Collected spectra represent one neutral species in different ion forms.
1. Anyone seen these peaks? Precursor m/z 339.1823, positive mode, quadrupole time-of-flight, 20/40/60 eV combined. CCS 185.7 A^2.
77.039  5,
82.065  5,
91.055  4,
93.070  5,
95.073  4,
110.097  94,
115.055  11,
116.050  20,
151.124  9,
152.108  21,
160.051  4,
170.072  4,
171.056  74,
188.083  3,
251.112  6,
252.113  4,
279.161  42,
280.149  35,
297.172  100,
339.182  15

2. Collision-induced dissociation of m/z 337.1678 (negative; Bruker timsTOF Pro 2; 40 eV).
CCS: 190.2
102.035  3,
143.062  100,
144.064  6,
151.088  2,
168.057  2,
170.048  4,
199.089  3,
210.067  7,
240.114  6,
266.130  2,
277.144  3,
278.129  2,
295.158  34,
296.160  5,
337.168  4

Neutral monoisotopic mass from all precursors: 338.1750 from 339.1823 as [M+H]+, 338.1751 from 337.1678 as [M-H]-.
Which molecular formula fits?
C19H22N4O2
What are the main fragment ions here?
from the [M-H]- precursor, 295.158 C17H19N4O-; 240.114 C14H14N3O-; 210.067 C12H8N3O-; 170.048 C10H6N2O-; 143.062 C9H7N2-
Connectivity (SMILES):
CC(=O)N1CCCC1C1(NC(=O)c2cc(-c3ccccc3)[nH]n2)CC1
Record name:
N-[1-(1-acetylpyrrolidin-2-yl)cyclopropyl]-5-phenyl-1H-pyrazole-3-carboxamide
